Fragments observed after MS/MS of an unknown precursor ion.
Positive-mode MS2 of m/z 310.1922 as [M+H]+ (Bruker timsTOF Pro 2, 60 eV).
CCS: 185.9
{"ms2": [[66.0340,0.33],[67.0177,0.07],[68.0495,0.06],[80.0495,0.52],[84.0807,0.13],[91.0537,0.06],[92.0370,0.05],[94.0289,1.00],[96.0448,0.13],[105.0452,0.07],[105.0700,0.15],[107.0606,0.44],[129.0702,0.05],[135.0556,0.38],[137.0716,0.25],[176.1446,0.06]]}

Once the [M+H]+ adduct is accounted for, M = 310.1922 - 1.0073 = 309.1849 Da.
Accurate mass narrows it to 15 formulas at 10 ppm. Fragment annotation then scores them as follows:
C16H24FN3O2 -1.1 ppm, 100%
C19H23N3O +2.6 ppm, 100%
C17H28NO2P -2.7 ppm, 68%
C16H27N3OS -8.3 ppm, 100%
Equal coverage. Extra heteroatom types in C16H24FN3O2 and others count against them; C19H23N3O stands (+2.6 ppm, RDBE 10).
Going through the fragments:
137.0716 C7H9N2O+, loss of C12H15N
135.0556 C7H7N2O+, loss of C12H17N
107.0606 C6H7N2+, loss of C13H17NO
105.0700 C8H9+, loss of C11H15N3O
84.0807 C5H10N+, loss of C14H14N2O; tetrahydropyridinium (piperidine type)
80.0495 C5H6N+, loss of C14H18N2O
66.0340 C4H4N+, loss of C15H20N2O
Result: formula C19H23N3O, SMILES Cc1ccc(C2CCN(C(=O)c3cnc(C)nc3C)CC2)cc1
